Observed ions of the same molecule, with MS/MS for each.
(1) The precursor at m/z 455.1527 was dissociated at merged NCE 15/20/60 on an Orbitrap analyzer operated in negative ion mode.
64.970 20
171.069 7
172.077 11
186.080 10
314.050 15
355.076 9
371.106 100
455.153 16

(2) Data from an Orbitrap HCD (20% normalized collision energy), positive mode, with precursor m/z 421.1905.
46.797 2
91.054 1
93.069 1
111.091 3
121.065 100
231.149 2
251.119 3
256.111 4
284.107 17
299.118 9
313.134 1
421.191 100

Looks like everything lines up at 420.1833 from 455.1527 as [M+Cl]-; 420.1832 from 421.1905 as [M+H]+ neutral.
Which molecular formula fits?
C20H28N4O4S
Assign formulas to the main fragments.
from the [M+Cl]- precursor, 172.077 C11H10NO-, 64.970 HO2S-
Enter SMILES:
COc1ccccc1CNC(=O)C1CCN(S(=O)(=O)c2cn(C(C)C)cn2)CC1
Which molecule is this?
N-[(2-METHOXYPHENYL)METHYL]-1-{[1-(PROPAN-2-YL)-1H-IMIDAZOL-4-YL]SULFONYL}PIPERIDINE-4-CARBOXAMIDE
